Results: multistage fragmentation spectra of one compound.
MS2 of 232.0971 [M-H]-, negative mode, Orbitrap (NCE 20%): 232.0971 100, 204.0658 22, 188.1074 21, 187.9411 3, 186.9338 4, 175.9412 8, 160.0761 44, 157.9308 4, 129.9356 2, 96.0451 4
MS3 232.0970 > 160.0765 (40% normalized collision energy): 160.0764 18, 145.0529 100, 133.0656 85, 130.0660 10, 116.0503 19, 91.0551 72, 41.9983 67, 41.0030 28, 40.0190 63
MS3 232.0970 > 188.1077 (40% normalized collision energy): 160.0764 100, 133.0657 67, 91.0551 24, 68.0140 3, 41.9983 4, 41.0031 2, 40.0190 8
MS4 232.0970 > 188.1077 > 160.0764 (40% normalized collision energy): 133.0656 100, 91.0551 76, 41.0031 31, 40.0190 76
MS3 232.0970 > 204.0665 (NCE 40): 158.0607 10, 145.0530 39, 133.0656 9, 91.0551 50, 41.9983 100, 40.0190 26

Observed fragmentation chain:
C13H14NO3- -(C3H4O2)-> C10H10NO-
C13H14NO3- -(CO2)-> C12H14NO- -(C2H4)-> C10H10NO-
C13H14NO3- -(C2H4)-> C11H10NO3-
Formula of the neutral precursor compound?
C13H15NO3
In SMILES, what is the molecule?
Cc1cccc(C(=O)NC2(C(=O)O)CCC2)c1
